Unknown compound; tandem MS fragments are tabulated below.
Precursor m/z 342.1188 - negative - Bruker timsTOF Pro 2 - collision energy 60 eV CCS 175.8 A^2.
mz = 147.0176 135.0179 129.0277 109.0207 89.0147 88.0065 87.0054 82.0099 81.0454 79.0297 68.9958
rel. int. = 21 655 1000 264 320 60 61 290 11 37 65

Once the [M-H]- adduct is accounted for, M = 342.1188 + 1.0073 = 343.1261 Da.
formula_candidates=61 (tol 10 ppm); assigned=C14H16F3N5O2; error=+1.4 ppm; rdbe=8
Interpretation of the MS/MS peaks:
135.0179 C4H2F3N2-, loss of C10H13N3O2
109.0207 C5H2FN2-, loss of C9H13F2N3O2
89.0147 C5HN2-, loss of C9H14F3N3O2
88.0065 C5N2-, loss of C9H15F3N3O2
79.0297 C4H3N2-, loss of C10H12F3N3O2
68.9958 CF3-, loss of C13H15N5O2
Structure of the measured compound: N-[(2S,3S)-2-(1-methyl-1H-pyrazol-5-yl)oxolan-3-yl]-2-[3-(trifluoromethyl)-1H-pyrazol-1-yl]acetamide, C14H16F3N5O2, Cn1nccc1C1OCCC1NC(=O)Cn1ccc(C(F)(F)F)n1.
